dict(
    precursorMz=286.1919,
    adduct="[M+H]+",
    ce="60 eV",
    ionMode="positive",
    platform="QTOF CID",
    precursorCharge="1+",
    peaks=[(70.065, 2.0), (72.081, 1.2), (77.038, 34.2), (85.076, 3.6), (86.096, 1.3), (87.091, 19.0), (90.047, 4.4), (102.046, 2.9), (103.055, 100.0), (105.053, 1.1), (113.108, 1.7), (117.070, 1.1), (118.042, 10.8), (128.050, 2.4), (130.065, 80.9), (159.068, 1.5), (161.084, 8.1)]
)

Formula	C17H23N3O
Smiles	CC(C)N1CCN(C(=O)C(CC#N)c2ccccc2)CC1
